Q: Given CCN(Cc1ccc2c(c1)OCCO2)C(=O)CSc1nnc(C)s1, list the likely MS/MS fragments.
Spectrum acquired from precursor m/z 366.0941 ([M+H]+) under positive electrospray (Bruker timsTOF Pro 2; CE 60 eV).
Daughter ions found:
149.0601 100 C9H9O2+
131.0495 7 C9H7O+
123.0445 38 C7H7O2+
121.0652 14 C8H9O+
105.0336 12 C7H5O+
103.0548 5 C8H7+
93.0704 5 C7H9+
91.0549 7 C7H7+
77.0392 17 C6H5+
CCS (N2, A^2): 183.4
